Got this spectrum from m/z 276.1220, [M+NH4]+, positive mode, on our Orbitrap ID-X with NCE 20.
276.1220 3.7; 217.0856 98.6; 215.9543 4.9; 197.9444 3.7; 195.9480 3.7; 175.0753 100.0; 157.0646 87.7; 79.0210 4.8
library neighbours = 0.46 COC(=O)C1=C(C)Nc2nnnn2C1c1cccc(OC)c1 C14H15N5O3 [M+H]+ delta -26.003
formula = C15H14O4
name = Acetomenaphthone
smiles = O=C(C)Oc1c(C)cc(OC(C)=O)c2ccccc12
